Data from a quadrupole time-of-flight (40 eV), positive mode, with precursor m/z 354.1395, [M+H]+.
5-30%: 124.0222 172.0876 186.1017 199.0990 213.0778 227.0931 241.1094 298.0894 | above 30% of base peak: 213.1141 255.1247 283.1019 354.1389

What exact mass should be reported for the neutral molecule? 353.1310. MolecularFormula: C18H19N5OS. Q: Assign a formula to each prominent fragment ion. 255.1247 C14H15N4O+, 241.1094 C13H13N4O+, 227.0931 C12H11N4O+, 213.1141 C12H13N4+, 213.0778 C11H9N4O+, 199.0990 C11H11N4+, 172.0876 C10H10N3+, 124.0222 C6H6NS+. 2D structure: Cc1csc(C2CN(c3cc(-c4ccncc4)nc(C)n3)CCO2)n1.
